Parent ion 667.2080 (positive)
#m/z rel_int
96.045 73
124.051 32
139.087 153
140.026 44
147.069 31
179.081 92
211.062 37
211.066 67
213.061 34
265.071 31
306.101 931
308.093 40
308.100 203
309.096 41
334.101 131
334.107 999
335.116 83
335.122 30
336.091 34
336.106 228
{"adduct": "[2M+H]+", "neutral_mass": "333.0993", "formula": "C15H16ClN5O2", "precursor_ion": "C30H33Cl2N10O4+", "fragments": "334.107 C15H17ClN5O2+; 140.026 C7H7ClN+; 124.051 C5H6N3O+; 96.045 C5H6NO+", "smiles": "Cn1nncc1CC(=O)NC1CCN(c2ccccc2Cl)C1=O", "instrument": "Bruker timsTOF Pro 2", "collision_energy": "40 eV", "ccs": "235.9"}
